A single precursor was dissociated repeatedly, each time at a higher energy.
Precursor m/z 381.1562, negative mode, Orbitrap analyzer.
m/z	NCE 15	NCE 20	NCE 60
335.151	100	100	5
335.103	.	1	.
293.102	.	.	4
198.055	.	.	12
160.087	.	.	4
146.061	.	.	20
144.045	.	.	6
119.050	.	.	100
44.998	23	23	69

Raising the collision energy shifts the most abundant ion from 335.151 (C19H19N4O2-) to 119.050 (C8H7O-).
State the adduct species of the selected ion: [M+HCOO]-
Deduce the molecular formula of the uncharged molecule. C19H20N4O2
Translate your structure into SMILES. C1c2cc(O)ccc2CCN1C(=O)c1cnc2c(cnn2C(C)C)c1
